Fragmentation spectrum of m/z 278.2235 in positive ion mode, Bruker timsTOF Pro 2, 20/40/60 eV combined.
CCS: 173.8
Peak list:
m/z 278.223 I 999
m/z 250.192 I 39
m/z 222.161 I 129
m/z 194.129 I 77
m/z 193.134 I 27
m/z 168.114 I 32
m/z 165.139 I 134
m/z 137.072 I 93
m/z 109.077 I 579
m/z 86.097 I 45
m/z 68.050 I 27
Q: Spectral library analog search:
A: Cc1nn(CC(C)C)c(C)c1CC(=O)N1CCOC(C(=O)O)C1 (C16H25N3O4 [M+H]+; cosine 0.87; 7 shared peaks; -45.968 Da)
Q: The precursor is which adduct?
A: [M+H]+
Q: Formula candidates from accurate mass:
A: C16H27N3O (+2.9 ppm), C15H32ClNO (-3.7 ppm), C13H31N3OS (-9.2 ppm); 6 CHNOPSFCl formulas within 10 ppm
Q: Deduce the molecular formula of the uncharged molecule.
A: C16H27N3O
Q: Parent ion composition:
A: C16H28N3O+
Q: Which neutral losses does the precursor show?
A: C2H4 (ethylene) to 250.192, C4H8 (butene) to 222.161
Q: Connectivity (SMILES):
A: Cc1nn(CC(C)C)c(C)c1CC(=O)N(C)C1CCC1
Q: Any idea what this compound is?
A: N-cyclobutyl-2-[3,5-dimethyl-1-(2-methylpropyl)-1H-pyrazol-4-yl]-N-methylacetamide
